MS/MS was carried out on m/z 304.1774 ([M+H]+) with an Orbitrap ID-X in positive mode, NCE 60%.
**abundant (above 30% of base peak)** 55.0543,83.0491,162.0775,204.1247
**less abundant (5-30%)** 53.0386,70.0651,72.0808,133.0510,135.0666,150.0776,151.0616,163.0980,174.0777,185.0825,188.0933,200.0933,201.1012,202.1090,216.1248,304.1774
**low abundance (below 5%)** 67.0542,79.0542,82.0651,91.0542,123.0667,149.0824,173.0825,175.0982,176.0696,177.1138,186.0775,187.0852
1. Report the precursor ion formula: C15H22N5O2+
2. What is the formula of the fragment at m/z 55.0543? C4H7+
3. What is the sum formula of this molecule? C15H21N5O2
4. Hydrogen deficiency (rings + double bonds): 8
5. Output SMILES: Cn1ncc2c(N3CC(C)(C)OC4(CCOC4)C3)ncnc21
